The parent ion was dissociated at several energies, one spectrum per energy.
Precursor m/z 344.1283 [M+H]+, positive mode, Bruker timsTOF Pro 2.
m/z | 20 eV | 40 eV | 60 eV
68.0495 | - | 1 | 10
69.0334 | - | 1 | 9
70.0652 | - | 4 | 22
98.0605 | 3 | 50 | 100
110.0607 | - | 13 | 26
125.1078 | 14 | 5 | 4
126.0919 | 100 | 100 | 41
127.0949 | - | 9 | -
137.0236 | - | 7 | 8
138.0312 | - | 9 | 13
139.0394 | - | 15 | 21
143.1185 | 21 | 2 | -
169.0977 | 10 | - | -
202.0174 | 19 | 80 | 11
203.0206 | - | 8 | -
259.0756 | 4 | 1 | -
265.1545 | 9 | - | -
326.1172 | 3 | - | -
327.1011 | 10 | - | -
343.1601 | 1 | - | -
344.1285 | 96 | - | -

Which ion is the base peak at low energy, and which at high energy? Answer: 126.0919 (C7H12NO+) and 98.0605 (C5H8NO+), respectively.
1. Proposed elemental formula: C14H21N3O5S
2. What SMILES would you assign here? Cc1oc(C)c(S(N)(=O)=O)c1C(=O)NCCCN1CCCC1=O
